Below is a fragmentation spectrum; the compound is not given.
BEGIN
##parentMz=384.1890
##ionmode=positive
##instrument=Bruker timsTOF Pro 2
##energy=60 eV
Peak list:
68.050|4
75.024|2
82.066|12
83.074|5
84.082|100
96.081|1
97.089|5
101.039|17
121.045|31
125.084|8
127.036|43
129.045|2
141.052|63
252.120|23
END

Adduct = [M+H]+
Neutral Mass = 383.1809
Precursor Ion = C22H24F2N3O+
Fragments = 141.052 C8H7F2+; 127.036 C7H5F2+; 84.082 C5H10N+
Formula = C22H23F2N3O
Rdbe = 12
Groups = amide, benzene ring, pyrrolidine, imidazole, aryl fluoride
Smiles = Cc1nc2ccccc2n1CC1CCCN1C(=O)CCc1cc(F)ccc1F
